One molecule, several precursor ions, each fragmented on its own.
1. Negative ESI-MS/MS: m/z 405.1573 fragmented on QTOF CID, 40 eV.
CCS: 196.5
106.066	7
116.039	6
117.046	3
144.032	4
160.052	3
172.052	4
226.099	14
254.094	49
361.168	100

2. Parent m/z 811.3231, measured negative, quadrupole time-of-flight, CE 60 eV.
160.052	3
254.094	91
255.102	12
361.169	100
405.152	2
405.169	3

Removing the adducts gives 406.1646 from 405.1573 as [M-H]-, 406.1652 from 811.3231 as [2M-H]-.
Neutral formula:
C22H22N4O4
Label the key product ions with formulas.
from the [2M-H]- precursor, 361.169 C21H21N4O2-; 254.094 C14H12N3O2-
Report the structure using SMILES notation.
c1c(C(=O)N2CCC(C(=O)N(C)c3ccccc3)CC2)ccc2[nH]nc(C(=O)O)c12
